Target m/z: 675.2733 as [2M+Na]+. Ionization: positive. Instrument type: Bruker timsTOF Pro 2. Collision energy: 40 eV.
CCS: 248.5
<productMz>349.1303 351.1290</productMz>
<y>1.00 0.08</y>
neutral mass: 326.1413
formula: C14H22N4O3S
precursor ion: C28H44N8NaO6S2+
rdbe: 6
